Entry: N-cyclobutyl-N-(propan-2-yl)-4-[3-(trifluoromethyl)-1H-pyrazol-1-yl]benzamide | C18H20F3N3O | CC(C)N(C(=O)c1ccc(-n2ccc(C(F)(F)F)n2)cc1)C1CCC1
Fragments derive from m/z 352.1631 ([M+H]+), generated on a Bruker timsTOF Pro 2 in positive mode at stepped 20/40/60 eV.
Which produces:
faint [≤ 5 %]: 213.064 [C10H8F3N2+], 193.058, 184.038, 142.054, 116.050
moderate [5–30 %]: 310.117 [C15H15F3N3O+], 298.118 [C14H15F3N3O+], 256.070 [C11H9F3N3O+], 238.060 [C11H7F3N3+], 211.049 [C10H6F3N2+], 191.042
intense [> 30 %]: 352.164 [C18H21F3N3O+], 239.044 [C11H6F3N2O+]
